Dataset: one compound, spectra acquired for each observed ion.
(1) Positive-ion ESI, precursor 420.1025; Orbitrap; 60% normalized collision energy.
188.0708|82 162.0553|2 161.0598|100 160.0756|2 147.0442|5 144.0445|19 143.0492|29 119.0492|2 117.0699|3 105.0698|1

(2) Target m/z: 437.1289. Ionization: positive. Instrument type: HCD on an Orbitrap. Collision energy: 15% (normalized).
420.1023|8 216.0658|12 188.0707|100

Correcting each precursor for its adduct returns 419.0952 from 420.1025 as [M+H]+, 419.0951 from 437.1289 as [M+NH4]+.
formula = C19H18FN3O5S
fragments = from the [M+NH4]+ precursor, 420.1023 C19H19FN3O5S+; 216.0658 C12H10NO3+; 188.0707 C11H10NO2+
smiles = Cc1ccc2c(c1)C(=O)N(C(C)C(=O)Nc1ccc(F)c(NS(C)(=O)=O)c1)C2=O
